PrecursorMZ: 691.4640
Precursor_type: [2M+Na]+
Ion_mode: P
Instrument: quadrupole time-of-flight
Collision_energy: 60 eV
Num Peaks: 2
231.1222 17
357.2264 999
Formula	C18H30N4O2
Fragments	357.2264 C18H30N4NaO2+
Groups	amide, alcohol
Smiles	Cc1c(C(=O)NC(C2CC2)C(C)(C)CO)nnn1CC1CCCC1
